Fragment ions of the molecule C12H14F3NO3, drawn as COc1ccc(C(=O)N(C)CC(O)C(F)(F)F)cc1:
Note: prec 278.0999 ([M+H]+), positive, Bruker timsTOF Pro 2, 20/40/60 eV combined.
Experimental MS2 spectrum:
# mass/charge  abundance %  Annotation
77.0389  25  C6H5+
92.0264  15
107.0498  12
135.0449  100
170.0431  4  C5H7F3NO2+
278.1001  30  C12H15F3NO3+
CCS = 154.1
